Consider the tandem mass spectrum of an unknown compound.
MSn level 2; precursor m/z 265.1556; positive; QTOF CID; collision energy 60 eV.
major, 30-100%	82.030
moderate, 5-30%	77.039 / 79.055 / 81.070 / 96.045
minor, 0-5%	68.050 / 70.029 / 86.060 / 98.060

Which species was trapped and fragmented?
[M+H]+
Uncharged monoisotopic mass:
264.1474
Which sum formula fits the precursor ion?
C14H21N2O3+
What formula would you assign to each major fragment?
96.045 C5H6NO+, 82.030 C4H4NO+, 79.055 C6H7+
Note: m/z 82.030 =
C4H4NO+
To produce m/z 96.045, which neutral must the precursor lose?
C9H15NO2
Which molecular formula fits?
C14H20N2O3
How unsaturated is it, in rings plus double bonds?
6
Functional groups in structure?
amide, morpholine
Molecular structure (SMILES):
c1c(C)noc1CC(=O)N1CCOCC1C1CCC1
